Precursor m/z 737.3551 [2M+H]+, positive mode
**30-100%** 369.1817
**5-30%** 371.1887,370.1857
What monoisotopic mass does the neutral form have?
368.1736
What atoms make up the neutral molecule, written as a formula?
C21H24N2O4
Composition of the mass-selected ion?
C42H49N4O8+
Instrument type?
Bruker timsTOF Pro 2
Which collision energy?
40 eV
Collision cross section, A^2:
284.5
